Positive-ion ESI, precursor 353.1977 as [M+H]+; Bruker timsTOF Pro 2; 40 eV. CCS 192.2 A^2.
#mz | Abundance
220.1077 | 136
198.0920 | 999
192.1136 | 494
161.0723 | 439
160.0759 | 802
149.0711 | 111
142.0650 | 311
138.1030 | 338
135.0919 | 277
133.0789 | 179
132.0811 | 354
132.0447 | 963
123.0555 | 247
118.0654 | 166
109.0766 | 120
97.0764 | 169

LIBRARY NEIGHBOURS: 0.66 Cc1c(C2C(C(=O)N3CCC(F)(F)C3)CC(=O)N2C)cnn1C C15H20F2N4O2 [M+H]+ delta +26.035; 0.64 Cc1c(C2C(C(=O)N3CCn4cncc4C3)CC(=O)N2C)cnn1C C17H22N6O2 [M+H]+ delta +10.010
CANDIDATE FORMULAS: C20H24N4O2 (+1.4 ppm), C18H29N2O3P (-3.3 ppm), C19H29ClN2O2 (-3.8 ppm); 40 CHNOPSFCl formulas within 10 ppm
FORMULA: C20H24N4O2
GROUPS: amide, lactam, benzene ring, pyrazole
SMILES: Cc1c(C2C(C(=O)N3CCCc4ccccc43)CC(=O)N2C)cnn1C
